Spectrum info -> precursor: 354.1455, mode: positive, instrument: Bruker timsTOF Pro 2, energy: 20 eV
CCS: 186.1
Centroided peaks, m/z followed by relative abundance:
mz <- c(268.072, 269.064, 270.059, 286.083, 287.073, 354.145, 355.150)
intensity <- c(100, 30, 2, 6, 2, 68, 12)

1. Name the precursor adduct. [M+H]+
2. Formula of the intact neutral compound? C19H19N3O4
3. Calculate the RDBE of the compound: 12
4. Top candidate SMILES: Cc1oc2[nH]c(=O)n(-c3ccccc3)c(=O)c2c1C(=O)NCC1CCC1
5. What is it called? N-(cyclobutylmethyl)-6-methyl-2,4-dioxo-3-phenyl-1H,2H,3H,4H-furo[2,3-d]pyrimidine-5-carboxamide
